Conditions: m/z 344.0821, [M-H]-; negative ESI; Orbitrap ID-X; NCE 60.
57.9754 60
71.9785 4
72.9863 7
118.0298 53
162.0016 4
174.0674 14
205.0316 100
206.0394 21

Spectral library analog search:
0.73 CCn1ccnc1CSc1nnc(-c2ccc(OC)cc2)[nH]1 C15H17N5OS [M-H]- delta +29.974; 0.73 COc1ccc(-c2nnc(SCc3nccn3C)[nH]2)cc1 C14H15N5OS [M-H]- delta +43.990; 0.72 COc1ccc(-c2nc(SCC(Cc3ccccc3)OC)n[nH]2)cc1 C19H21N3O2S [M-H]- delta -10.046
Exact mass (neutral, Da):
345.0896
Formulas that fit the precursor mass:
C15H15N5O3S (-0.5 ppm), C9H14F3N5O6 (-0.7 ppm), C23H11N3O (-2.4 ppm), C10H19NO12 (-3.9 ppm), C12H22ClFNO5P (-4.2 ppm); 42 CHNOPSFCl formulas within 5 ppm
Which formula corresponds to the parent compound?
C15H15N5O3S
Rings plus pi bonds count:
11
Detected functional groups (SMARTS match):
amide; phenol; thioether; benzene ring
Translate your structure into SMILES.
Cc1cc(NC(=O)CSc2nnc(-c3ccc(O)cc3)n2C)no1
